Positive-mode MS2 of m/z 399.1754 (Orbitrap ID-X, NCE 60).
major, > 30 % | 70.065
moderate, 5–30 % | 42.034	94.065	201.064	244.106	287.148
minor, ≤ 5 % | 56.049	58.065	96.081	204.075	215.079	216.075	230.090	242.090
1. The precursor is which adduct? [M+H]+
2. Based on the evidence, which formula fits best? C17H21F3N6O2
3. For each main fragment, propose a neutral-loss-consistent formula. 287.148 C13H18F3N4+; 244.106 C11H13F3N3+; 201.064 C9H8F3N2+; 96.081 C6H10N+; 94.065 C6H8N+; 70.065 C4H8N+; 56.049 C3H6N+; 42.034 C2H4N+
4. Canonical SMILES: O=C(CN1CCC(c2nc(C(F)(F)F)n3c2CNCC3)CC1)Nc1ccon1
